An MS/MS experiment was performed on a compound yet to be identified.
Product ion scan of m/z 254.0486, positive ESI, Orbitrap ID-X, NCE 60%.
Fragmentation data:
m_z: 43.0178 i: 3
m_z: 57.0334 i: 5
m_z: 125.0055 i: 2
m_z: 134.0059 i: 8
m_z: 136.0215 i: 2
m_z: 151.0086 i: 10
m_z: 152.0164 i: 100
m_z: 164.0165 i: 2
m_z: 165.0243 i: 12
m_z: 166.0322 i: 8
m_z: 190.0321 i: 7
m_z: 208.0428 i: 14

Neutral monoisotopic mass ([M+H]+): 254.0486 - 1.0073 = 253.0413 Da
Accurate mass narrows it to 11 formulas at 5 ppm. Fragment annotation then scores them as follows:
C9H5F2N5O2 +0.8 ppm, 13%
C5H10F3NO7 +1.5 ppm, 18%
C11H11NO4S +1.8 ppm, 100%
C6H6F3N5O3 -3.8 ppm, 9%
Checked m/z 152.0164 again - fits C7H6NOS+ under C11H11NO4S, nothing fits under C5H10F3NO7.
Preferred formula C11H11NO4S -- +1.8 ppm, RDBE 7, strongest fragment support.
Main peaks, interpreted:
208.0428 C10H10NO2S+, loss of formic acid (or H2O + CO) (CH2O2)
190.0321 C10H8NOS+, loss of CH4O3
166.0322 C8H8NOS+, loss of C3H4O3
165.0243 C8H7NOS+, loss of C3H5O3
152.0164 C7H6NOS+, loss of C4H6O3
151.0086 C7H5NOS+, loss of C4H7O3
134.0059 C7H4NS+, loss of C4H8O4
57.0334 C3H5O+, loss of C8H7NO3S
43.0178 C2H3O+, loss of C9H9NO3S
Structural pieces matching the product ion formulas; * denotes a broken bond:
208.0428 *C(C)(O)Cn1ccc2sccc2c1=O
190.0321 *C(*)(C)Cn1ccc2sccc2c1=O
166.0322 *Cn1ccc2sccc2c1=O
165.0243 *Cn1ccc2sccc2c1=O
It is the C11H11NO4S compound drawn as CC(O)(Cn1ccc2sccc2c1=O)C(=O)O.
